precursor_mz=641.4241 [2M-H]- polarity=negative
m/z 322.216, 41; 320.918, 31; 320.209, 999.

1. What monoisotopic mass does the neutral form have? 321.2165
2. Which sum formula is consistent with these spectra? C16H27N5O2
3. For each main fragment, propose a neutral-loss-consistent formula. 320.209 C16H26N5O2-
4. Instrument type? Bruker timsTOF Pro 2
5. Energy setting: 40 eV
6. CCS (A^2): 250.6
